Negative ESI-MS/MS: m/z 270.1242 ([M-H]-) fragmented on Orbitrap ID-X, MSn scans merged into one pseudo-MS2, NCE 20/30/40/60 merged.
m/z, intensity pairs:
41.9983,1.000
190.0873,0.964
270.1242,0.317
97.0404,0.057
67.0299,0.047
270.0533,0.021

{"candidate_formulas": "C12H21ClF3N (+0.1 ppm), C15H17N3O2 (-2.2 ppm), C7H19ClFN7O (-3.3 ppm), C8H14FN9O (+3.5 ppm), C8H17N9S (-4.7 ppm); 8 CHNOPSFCl formulas within 5 ppm", "formula": "C15H17N3O2", "precursor_ion": "C15H16N3O2-", "diagnostic_ions": "41.9983 = cyanate", "rdbe": "9", "groups": "amide; benzene ring; pyrazole", "smiles": "CC1(C)COc2ccc(C(=O)NCc3ccn[nH]3)cc21"}
